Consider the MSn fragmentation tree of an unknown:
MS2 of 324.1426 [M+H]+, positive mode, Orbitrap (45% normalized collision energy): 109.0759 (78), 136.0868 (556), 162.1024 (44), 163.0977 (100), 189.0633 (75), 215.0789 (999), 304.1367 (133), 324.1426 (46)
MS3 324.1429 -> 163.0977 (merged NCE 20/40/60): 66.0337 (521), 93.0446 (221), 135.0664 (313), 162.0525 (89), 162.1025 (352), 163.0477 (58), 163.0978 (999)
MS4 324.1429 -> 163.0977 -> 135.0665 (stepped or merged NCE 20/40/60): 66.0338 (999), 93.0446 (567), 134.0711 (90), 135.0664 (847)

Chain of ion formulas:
C15H17F3N5+ -(C7H6F3N)-> C8H11N4+ -(C2H4)-> C6H7N4+
Molecular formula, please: C15H16F3N5
Suggested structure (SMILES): Cc1cncnc1N1CCN(c2ccc(C(F)(F)F)cn2)CC1
